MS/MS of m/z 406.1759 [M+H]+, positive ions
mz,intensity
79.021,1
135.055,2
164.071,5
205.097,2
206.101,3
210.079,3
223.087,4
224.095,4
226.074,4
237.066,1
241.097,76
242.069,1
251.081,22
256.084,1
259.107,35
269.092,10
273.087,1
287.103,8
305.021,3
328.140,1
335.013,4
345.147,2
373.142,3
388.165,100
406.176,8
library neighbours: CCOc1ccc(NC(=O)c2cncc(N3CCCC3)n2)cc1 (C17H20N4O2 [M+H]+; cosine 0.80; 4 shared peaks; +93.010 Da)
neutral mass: 405.1689
candidate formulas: C23H23N3O4 (-0.6 ppm), C16H28F4NO4P (-1.4 ppm), C17H34Cl2FNO2S (+3.7 ppm); 59 CHNOPSFCl formulas within 5 ppm
formula: C23H23N3O4
neutral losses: H2O (water) to 388.165
name: N,N'-bis(2-methoxy-5-methylphenyl)pyridine-2,5-dicarboxamide
smiles: COc1ccc(C)cc1NC(=O)c1ccc(C(=O)Nc2cc(C)ccc2OC)nc1
instrument: Orbitrap ID-X
collision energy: NCE 30%
